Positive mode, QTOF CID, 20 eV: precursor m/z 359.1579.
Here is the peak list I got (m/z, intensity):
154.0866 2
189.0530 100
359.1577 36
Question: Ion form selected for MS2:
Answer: [M+H]+
Question: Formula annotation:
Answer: C17H21F3N2O3
Question: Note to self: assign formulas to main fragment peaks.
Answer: 189.0530 C9H8F3O+
Question: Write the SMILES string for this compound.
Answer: CC(=O)N1CCC(C(=O)NCc2ccc(OCC(F)(F)F)cc2)CC1
Question: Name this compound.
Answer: 1-acetyl-N-{[4-(2,2,2-trifluoroethoxy)phenyl]methyl}piperidine-4-carboxamide
